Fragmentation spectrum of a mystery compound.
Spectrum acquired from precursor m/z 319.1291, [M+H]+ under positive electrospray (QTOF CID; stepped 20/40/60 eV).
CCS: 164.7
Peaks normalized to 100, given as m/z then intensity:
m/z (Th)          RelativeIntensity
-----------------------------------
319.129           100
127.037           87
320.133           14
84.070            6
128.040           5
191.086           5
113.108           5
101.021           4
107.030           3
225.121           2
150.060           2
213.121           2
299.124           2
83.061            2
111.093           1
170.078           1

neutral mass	318.1214
precursor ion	C14H21F2N2O2S+
fragments	127.037 C7H5F2+; 113.108 C6H13N2+
formula	C14H20F2N2O2S
rdbe	5
groups	tertiary amine; benzene ring; piperazine; aryl fluoride
smiles	CS(=O)(=O)CCN1CCN(Cc2ccc(F)cc2F)CC1
